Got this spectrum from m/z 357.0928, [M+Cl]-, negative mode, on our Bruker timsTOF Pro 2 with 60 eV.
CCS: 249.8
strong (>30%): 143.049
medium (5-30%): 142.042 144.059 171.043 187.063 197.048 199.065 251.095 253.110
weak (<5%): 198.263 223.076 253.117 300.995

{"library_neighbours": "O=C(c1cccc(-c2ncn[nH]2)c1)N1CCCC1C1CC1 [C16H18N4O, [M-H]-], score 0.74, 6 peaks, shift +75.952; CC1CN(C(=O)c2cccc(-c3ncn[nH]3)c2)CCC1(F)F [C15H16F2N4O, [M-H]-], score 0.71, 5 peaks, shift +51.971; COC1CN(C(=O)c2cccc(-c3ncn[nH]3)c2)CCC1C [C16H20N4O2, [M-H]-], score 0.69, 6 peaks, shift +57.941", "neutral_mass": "322.1241", "candidate_formulas": "C15H16F2N4O2 (-2.3 ppm), C17H19FO5 (+5.4 ppm), C12H19F5O4 (+9.5 ppm); 52 CHNOPSFCl formulas within 10 ppm", "formula": "C15H16F2N4O2", "precursor_ion": "C15H16ClF2N4O2-", "fragments": "253.110 C14H13N4O-, 187.063 C9H7N4O-, 143.049 C10H7O-", "smiles": "O=C(c1cccc(-c2ncn[nH]2)c1)N1CCC(O)(C(F)F)CC1"}
